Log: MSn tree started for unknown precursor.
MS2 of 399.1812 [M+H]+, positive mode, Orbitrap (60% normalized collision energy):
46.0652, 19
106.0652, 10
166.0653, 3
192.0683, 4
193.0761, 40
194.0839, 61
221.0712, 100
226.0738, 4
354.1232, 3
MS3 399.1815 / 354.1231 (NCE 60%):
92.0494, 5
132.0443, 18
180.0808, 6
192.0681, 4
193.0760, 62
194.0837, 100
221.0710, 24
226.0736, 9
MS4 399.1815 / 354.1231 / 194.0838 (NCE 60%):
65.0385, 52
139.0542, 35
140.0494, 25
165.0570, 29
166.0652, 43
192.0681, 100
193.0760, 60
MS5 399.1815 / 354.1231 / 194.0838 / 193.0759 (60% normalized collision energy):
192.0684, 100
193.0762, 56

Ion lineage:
C24H23N4O2+, minus C2H7N gives C22H16N3O2+, minus C9H6NO2 gives C13H10N2+, minus H gives C13H9N2+
{"formula": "C24H22N4O2", "smiles": "CN(C)C(=O)Cc1ccc(NC(=O)c2ccc(-n3cnc4ccccc43)cc2)cc1", "name": "4-(1H-1,3-benzodiazol-1-yl)-N-{4-[(dimethylcarbamoyl)methyl]phenyl}benzamide"}
